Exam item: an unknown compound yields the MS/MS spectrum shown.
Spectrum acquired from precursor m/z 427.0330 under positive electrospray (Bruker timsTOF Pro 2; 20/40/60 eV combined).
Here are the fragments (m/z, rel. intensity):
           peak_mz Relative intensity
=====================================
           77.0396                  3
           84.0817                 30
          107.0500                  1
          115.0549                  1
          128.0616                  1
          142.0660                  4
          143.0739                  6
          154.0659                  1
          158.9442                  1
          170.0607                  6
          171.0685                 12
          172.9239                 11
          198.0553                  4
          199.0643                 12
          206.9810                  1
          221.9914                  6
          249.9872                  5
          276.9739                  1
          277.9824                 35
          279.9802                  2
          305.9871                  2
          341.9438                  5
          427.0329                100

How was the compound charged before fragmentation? [M+H]+
Predicted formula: C17H19BrN2O4S
SMILES: Cc1ccc(S(=O)(=O)N2CCCCC2)cc1NC(=O)c1ccc(Br)o1
